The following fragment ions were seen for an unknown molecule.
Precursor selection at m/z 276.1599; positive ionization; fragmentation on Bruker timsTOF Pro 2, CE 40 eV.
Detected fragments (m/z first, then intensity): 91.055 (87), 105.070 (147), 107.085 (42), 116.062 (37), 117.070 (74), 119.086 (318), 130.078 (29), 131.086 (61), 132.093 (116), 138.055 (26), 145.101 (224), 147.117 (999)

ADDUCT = [M+H]+
FORMULA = C16H21NO3
SMILES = Cc1cc(C)c(CCNC(=O)C2(C(=O)O)CC2)c(C)c1
